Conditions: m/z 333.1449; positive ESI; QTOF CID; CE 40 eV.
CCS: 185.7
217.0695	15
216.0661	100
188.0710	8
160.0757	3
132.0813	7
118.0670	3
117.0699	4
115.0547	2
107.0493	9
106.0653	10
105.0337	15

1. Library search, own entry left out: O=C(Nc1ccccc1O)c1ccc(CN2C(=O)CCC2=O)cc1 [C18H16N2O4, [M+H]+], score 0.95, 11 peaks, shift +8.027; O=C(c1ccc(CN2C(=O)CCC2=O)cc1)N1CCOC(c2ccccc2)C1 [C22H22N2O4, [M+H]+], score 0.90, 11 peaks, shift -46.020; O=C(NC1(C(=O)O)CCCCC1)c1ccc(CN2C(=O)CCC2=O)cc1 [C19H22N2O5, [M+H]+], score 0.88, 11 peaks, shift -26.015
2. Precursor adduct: [M+H]+
3. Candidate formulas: C17H20N2O5 (+1.2 ppm), C11H21N6O4P (+4.3 ppm), C12H21ClF4N4 (-4.4 ppm); 62 CHNOPSFCl formulas within 10 ppm
4. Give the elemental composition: C17H20N2O5
5. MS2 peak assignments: 216.0661 C12H10NO3+, 188.0710 C11H10NO2+, 107.0493 C7H7O+, 106.0653 C7H8N+, 105.0337 C7H5O+
6. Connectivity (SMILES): CCOC(=O)C(C)NC(=O)c1ccc(CN2C(=O)CCC2=O)cc1
